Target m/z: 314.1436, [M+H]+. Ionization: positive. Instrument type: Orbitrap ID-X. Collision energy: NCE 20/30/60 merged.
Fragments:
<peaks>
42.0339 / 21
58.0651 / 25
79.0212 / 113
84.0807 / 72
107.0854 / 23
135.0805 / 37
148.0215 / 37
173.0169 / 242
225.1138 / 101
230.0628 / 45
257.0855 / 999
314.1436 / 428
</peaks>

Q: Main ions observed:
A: 257.0855 C13H13N4S+; 225.1138 C13H13N4+; 173.0169 C9H5N2S+
Q: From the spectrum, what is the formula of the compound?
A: C16H19N5S
Q: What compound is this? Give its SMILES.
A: Cc1nc(N2CCN(C)CC2)nc2c1Nc1ccccc1S2
